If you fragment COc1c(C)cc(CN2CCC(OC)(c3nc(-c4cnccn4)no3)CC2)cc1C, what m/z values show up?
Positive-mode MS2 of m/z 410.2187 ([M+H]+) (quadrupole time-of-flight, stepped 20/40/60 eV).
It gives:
mz          norm. int.  Ion
105.0704    5           C8H9+
133.0657    2           C9H9O+
134.0732    4           C7H8N3+
149.0969    100         C10H13O+
410.2193    8           C22H28N5O3+
CCS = 202.3
